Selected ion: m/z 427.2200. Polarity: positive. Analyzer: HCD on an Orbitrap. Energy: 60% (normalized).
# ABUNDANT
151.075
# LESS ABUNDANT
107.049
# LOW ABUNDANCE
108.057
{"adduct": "[M+H]+", "formula": "C20H26N8O3", "groups": "methoxy, urea, benzene ring, piperazine, pyrimidine", "smiles": "C1CN(C(=O)NCc2ccc(OC)c(OC)c2)CCN1c1ncnc2c1nnn2CC"}
